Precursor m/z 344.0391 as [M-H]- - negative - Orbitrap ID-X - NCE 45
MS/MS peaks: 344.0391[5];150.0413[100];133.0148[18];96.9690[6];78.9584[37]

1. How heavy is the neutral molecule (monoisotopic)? 345.0474
2. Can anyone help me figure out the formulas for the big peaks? 96.9690 H2O4P-, 78.9584 O3P-
3. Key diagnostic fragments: 96.9690 = dihydrogen phosphate; 78.9584 = metaphosphate
4. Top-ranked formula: C10H12N5O7P
5. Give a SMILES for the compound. NC1=NC(=O)C2N=CN(C3OC4COP(=O)(O)OC4C3O)C2=N1
